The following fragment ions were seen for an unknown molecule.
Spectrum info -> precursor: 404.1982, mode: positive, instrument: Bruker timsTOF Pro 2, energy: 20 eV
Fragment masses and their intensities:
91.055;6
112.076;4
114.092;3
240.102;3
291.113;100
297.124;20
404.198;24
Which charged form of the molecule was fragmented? [M+H]+
Formula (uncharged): C24H25N3O3
Resolved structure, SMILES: CN(CC1CC1)C(=O)C12CCC(=O)N1c1ccccc1C(=O)N2Cc1ccccc1
